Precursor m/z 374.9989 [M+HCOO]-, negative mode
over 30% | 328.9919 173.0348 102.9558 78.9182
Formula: C15H11BrN2O2
Diagnostic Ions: 78.9182 = bromide
Smiles: N1C(=O)Cc2cc(NC(=O)c3ccc(Br)cc3)ccc21
Instrument: Orbitrap ID-X
Collision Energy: stepped or merged NCE 15/20/60
